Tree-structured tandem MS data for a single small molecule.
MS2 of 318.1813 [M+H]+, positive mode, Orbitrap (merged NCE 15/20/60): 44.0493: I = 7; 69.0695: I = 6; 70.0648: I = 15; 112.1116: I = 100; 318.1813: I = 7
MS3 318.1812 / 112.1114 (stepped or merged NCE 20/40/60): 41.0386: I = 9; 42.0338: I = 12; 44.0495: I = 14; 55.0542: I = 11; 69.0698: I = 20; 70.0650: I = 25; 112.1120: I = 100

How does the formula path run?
C17H24N3O3+, minus C10H10N2O3 gives C7H14N+
- Molecular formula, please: C17H23N3O3
- Assigned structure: COc1ccc(-c2noc(CN3CCC(C)CC3)n2)cc1OC
